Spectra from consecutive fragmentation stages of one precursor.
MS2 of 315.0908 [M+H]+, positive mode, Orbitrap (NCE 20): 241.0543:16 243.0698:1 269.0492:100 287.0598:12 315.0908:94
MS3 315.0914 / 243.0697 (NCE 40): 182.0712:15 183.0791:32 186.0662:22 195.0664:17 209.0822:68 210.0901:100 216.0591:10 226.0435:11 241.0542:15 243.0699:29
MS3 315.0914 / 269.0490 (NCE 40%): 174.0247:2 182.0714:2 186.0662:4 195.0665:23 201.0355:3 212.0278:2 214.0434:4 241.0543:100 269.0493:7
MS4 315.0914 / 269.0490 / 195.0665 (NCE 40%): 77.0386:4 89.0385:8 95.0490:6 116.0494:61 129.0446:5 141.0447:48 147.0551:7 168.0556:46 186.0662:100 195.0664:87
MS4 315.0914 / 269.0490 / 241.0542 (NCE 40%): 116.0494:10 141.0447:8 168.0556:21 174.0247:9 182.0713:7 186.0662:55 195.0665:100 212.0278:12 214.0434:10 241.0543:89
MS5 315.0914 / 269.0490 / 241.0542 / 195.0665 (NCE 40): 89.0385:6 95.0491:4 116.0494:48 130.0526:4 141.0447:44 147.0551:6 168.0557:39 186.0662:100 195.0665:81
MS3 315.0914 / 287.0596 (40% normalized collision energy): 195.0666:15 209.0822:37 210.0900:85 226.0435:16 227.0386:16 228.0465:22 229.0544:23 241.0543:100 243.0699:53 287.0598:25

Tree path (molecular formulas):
C15H15N4O2S+, minus C3H4O2 gives C12H11N4S+
C15H15N4O2S+, minus C2H6O gives C13H9N4OS+, minus C2H2OS gives C11H7N4+
C15H15N4O2S+, minus C2H6O gives C13H9N4OS+, minus CO gives C12H9N4S+, minus CH2S gives C11H7N4+
C15H15N4O2S+, minus C2H4 gives C13H11N4O2S+
Question: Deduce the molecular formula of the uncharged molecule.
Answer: C15H14N4O2S
Question: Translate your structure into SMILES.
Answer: CCOC(=O)CSc1ncnc2c1cnn2-c1ccccc1
